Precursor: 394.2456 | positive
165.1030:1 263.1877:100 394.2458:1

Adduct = [M+H]+
Formula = C19H31N5O4
Precursor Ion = C19H32N5O4+
Fragments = 263.1877 C14H23N4O+
Smiles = CC(C)CCn1cc(C(=O)N2CCCCC2COC(=O)N2CCOCC2)nn1
Instrument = Bruker timsTOF Pro 2
Collision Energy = 20 eV
Ccs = 201.4
